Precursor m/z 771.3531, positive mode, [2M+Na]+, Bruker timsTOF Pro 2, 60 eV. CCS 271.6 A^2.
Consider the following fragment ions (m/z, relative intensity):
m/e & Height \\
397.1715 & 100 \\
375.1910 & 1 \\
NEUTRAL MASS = 374.1817
FORMULA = C18H25F3N2O3
PRECURSOR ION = C36H50F6N4NaO6+
